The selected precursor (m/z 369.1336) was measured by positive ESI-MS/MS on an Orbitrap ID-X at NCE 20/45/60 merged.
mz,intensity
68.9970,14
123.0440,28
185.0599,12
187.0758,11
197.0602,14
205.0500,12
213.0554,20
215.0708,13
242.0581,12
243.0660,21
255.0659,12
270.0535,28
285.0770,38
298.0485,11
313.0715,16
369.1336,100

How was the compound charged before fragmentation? [M+H]+
Neutral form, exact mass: 368.1260
From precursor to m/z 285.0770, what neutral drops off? C5H8O
Molecular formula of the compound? C21H20O6
NP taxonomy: Shikimates and Phenylpropanoids > Coumarins
Which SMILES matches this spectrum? COc1c(CC=C(C)C)c(O)cc2oc(=O)c(-c3ccc(O)cc3O)cc12
State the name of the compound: Glycycoumarin
